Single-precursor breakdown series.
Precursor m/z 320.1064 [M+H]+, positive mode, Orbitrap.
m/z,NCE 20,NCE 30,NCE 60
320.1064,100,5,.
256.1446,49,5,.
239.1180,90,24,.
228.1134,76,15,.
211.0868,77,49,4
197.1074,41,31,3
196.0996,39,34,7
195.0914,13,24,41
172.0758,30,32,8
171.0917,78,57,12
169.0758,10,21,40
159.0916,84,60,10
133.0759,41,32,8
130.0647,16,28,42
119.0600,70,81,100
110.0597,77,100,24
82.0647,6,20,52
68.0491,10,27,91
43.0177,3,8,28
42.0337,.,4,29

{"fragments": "256.1446 C15H18N3O+, 239.1180 C15H15N2O+, 228.1134 C13H14N3O+, 211.0868 C13H11N2O+, 171.0917 C11H11N2+, 169.0758 C11H9N2+, 159.0916 C10H11N2+, 130.0647 C9H8N+", "formula": "C15H17N3O3S", "smiles": "Cc1noc(C)c1CN1c2ccccc2N(C2CC2)S1(=O)=O"}
